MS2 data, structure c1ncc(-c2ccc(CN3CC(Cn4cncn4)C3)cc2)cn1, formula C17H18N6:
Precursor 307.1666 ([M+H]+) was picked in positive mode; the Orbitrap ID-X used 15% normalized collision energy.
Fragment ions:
124.0866;0.02 [C6H10N3+] 169.0760;0.13 [C11H9N2+] 198.1022;0.02 [C12H12N3+] 307.1664;1.00 [C17H19N6+]
